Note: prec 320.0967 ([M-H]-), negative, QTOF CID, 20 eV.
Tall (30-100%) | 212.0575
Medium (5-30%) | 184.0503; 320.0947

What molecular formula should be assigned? C14H13F2N5O2
Annotated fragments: 212.0575 C10H6N5O-
Number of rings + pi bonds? 10
Molecular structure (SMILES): CC(O)(Cn1cnc2c(nnn2-c2ccccc2)c1=O)C(F)F
